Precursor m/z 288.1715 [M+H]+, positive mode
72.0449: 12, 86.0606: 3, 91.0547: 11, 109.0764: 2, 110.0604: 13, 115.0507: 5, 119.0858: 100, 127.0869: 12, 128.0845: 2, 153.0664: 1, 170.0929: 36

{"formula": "C16H21N3O2", "fragments": "170.0929 C7H12N3O2+, 127.0869 C6H11N2O+, 119.0858 C9H11+, 110.0604 C6H8NO+", "groups": "urea, benzene ring", "smiles": "CCc1noc(C)c1NC(=O)NC(C)(C)c1ccccc1", "name": "3-(3-ethyl-5-methyl-1,2-oxazol-4-yl)-1-(2-phenylpropan-2-yl)urea", "instrument": "Bruker timsTOF Pro 2", "collision_energy": "20 eV", "ccs": "165.7"}
